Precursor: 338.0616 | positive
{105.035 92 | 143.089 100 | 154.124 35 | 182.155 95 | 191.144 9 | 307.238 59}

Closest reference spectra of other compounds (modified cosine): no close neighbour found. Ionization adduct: [M+H]+. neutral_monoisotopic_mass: 337.0538. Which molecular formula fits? C13H16BrN5O. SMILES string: CN(C)C(=O)CCCn1nnc(-c2ccc(Br)cc2)n1. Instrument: Bruker timsTOF Pro 2. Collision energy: 40 eV. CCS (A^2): 241.6.
